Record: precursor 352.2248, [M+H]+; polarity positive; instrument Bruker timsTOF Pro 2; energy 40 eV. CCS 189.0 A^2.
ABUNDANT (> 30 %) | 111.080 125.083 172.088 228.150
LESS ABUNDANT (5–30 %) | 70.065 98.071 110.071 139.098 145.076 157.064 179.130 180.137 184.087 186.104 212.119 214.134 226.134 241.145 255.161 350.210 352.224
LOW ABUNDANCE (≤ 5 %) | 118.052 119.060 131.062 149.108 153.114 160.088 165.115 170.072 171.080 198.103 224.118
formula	C19H25N7
smiles	CCc1nc(CN2Cc3cnn(-c4ccncc4)c3CC(C)(C)C2)n[nH]1
